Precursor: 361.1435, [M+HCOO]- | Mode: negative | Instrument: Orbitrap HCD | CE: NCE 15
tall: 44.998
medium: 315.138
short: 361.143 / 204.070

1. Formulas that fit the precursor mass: C17H20F4O (+0.9 ppm), C14H24N2O4S (-1.2 ppm), C15H17FN6O (+1.6 ppm), C8H25N6O3PS (+2.1 ppm); 23 CHNOPSFCl formulas within 5 ppm
2. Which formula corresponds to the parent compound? C14H24N2O4S
